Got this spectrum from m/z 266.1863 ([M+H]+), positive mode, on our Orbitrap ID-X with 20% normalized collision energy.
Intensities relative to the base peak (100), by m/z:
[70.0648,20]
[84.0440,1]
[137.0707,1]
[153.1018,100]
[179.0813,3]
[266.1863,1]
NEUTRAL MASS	265.1790
FORMULA	C14H23N3O2
FRAGMENTS	179.0813 C9H11N2O2+; 153.1018 C8H13N2O+; 70.0648 C4H8N+
SMILES	Cc1cc(C2CCCN2C(=O)NCCC(C)C)no1
NAME	2-(5-METHYL-1,2-OXAZOL-3-YL)-N-(3-METHYLBUTYL)PYRROLIDINE-1-CARBOXAMIDE
